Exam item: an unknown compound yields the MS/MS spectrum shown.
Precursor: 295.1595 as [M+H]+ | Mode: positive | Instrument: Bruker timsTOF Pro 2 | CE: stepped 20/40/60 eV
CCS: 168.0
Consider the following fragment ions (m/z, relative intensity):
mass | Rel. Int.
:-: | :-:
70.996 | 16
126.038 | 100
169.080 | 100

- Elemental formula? C14H22N4OS
- Give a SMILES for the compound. CCc1nc(CNC(C)c2nc(C(C)(C)C)no2)cs1
